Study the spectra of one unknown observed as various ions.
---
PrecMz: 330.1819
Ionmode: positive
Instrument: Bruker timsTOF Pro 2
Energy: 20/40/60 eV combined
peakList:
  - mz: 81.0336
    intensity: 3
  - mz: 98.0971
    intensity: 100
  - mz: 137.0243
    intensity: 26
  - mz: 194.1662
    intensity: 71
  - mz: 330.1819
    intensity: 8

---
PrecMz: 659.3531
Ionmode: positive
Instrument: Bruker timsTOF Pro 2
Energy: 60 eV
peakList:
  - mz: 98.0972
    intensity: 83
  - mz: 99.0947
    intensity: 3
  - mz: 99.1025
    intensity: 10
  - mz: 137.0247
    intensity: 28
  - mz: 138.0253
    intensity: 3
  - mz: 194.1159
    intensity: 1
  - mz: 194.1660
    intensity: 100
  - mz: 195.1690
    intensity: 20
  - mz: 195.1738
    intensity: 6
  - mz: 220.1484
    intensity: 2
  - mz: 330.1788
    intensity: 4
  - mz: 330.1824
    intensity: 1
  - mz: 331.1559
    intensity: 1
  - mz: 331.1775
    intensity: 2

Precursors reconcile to 329.1746 from 330.1819 as [M+H]+, 329.1729 from 659.3531 as [2M+H]+.
Best-fit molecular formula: C18H23N3O3. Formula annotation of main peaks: from the [2M+H]+ precursor, 194.1660 C11H20N3+; 137.0247 C7H5O3+; 98.0972 C6H12N+. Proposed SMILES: Cc1cc(C)n(CC2CCN(C(=O)c3c(O)cccc3O)CC2)n1.
